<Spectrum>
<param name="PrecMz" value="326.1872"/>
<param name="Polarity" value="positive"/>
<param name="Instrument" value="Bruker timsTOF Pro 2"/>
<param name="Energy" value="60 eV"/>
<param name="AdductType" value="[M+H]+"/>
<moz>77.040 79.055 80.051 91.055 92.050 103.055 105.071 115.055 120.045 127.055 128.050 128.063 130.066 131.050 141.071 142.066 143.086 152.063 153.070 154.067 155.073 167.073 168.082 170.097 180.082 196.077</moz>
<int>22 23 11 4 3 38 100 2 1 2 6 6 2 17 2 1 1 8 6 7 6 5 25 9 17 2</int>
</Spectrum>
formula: C19H23N3O2
name: N-(2-methyl-6-oxopiperidin-3-yl)-1-(2-phenylethyl)-1H-pyrrole-2-carboxamide
smiles: C1(=O)CCC(NC(=O)c2cccn2CCc2ccccc2)C(C)N1
